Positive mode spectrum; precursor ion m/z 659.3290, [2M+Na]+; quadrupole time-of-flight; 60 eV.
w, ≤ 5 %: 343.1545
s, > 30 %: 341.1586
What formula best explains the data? C16H22N4O3.
